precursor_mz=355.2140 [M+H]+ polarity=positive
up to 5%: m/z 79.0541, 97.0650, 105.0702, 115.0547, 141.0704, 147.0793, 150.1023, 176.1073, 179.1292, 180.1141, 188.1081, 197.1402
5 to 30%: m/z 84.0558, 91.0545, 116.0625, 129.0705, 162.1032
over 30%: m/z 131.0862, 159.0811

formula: C20H26N4O2
fragments: 162.1032 C9H12N3+, 159.0811 C11H11O+, 131.0862 C10H11+, 116.0625 C9H8+, 91.0545 C7H7+
name: 2-cyclopropyl-N-{[(1R,2R,4S)-2-hydroxy-4-(4-methyl-4H-1,2,4-triazol-3-yl)cyclopentyl]methyl}-5-methylbenzamide
smiles: Cc1ccc(C2CC2)c(C(=O)NCC2CC(c3nncn3C)CC2O)c1
instrument: Bruker timsTOF Pro 2
collision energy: 40 eV
ccs: 190.0
